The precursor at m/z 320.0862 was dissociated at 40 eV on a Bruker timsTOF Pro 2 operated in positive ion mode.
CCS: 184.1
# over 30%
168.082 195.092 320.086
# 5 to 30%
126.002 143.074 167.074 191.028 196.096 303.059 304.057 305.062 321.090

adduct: [M+H]+
neutral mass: 319.0779
formula: C18H13N3OS
precursor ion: C18H14N3OS+
smiles: CC(=Cc1ccc2cnccc2c1)c1nc2sccc2c(=O)[nH]1
